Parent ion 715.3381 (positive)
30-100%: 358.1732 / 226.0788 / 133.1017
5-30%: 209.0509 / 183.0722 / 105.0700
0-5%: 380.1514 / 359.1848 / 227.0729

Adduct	[2M+H]+
Formula	C20H21F2N3O
Precursor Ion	C40H43F4N6O2+
Smiles	CCc1ccc(C(C)NC(=O)c2ccc3c(c2)nc(C(F)F)n3C)cc1
Instrument	Bruker timsTOF Pro 2
Collision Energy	60 eV
Ccs	267.5
